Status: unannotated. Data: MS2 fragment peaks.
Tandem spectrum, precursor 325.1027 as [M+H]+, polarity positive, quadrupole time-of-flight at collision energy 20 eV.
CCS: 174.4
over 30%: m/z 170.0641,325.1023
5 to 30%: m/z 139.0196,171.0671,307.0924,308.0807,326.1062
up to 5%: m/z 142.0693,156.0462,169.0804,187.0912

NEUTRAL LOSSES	H2O (water) to 307.0924
FORMULA	C15H17FN2O3S
SMILES	CC(C)c1nc(C(CO)NC(=O)c2ccc(O)c(F)c2)cs1
